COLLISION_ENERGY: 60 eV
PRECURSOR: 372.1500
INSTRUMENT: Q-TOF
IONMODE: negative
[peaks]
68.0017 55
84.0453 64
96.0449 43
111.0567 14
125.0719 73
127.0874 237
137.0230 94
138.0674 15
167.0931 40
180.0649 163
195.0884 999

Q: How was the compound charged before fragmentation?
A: [M-H]-
Q: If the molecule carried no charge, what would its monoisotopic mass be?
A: 373.1572
Q: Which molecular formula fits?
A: C18H23N5O2S
Q: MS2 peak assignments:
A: 127.0874 C6H11N2O-, 125.0719 C6H9N2O-, 96.0449 C5H6NO-, 84.0453 C4H6NO-, 68.0017 C2N2O-
Q: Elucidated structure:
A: CC1C(=O)N(C)CCN1C(=O)Nc1nnc(C(C)(C)c2ccccc2)s1
